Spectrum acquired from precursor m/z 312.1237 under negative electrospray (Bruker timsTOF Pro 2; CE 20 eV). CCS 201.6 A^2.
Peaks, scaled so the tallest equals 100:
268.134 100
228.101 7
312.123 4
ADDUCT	[M-H]-
FORMULA	C18H19NO4
SMILES	O=C(O)c1coc(C(=O)N2CCCC2CCc2ccccc2)c1
NAME	5-[2-(2-phenylethyl)pyrrolidine-1-carbonyl]furan-3-carboxylic acid
